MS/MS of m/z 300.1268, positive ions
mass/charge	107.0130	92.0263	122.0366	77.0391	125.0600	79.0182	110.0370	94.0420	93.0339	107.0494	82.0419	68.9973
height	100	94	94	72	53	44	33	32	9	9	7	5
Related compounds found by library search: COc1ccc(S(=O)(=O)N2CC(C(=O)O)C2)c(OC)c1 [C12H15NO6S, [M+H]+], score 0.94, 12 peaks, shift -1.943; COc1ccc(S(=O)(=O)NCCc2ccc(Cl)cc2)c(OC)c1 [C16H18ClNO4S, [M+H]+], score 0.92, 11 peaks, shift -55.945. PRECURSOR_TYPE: [M+H]+. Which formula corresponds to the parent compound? C14H21NO4S. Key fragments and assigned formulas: 125.0600 C7H9O2+, 122.0366 C7H6O2+, 94.0420 C6H6O+, 92.0263 C6H4O+, 77.0391 C6H5+. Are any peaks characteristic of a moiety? 77.0391 = phenyl. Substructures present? methoxy; sulfonamide; benzene ring. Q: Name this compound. N-cyclohexyl-2,4-dimethoxybenzene-1-sulfonamide. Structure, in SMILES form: COc1ccc(S(=O)(=O)NC2CCCCC2)c(OC)c1. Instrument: Bruker timsTOF Pro 2. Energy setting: 60 eV. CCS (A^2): 238.8.
